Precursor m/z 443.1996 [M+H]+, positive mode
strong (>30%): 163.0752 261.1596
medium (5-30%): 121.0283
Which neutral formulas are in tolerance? C22H24F2N6O2 (-1.3 ppm), C17H30N8O2S2 (-2.2 ppm), C20H33ClF2O6 (-2.4 ppm), C17H27FN8O3S (+2.8 ppm), C20H23F5N6 (+4.3 ppm); 94 CHNOPSFCl formulas within 5 ppm
Give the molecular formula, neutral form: C22H24F2N6O2
Which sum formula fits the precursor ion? C22H25F2N6O2+
Fragment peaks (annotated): 261.1596 C15H21N2O2+; 163.0752 C10H11O2+; 121.0283 C7H5O2+
Lost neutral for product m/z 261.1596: C7H4F2N4
Which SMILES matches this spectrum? CC(C)Oc1ccc(C(=O)N2CCN(Cc3nnnn3-c3ccc(F)c(F)c3)CC2)cc1
Instrument: Orbitrap ID-X
Which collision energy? NCE 20
